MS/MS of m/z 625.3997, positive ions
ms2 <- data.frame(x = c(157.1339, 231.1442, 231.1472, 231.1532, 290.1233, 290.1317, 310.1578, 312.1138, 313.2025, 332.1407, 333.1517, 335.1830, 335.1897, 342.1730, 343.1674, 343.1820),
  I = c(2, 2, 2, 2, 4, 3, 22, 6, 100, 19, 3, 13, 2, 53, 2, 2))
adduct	[2M+H]+
formula	C18H24N4O
fragments	313.2025 C18H25N4O+
rdbe	9
smiles	CN(Cc1cnn(C)c1)C(=O)NC1CCCCc2ccccc21
name	3-methyl-3-[(1-methyl-1H-pyrazol-4-yl)methyl]-1-{6,7,8,9-tetrahydro-5H-benzo[7]annulen-5-yl}urea
instrument	Bruker timsTOF Pro 2
collision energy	20 eV
ccs	250.2
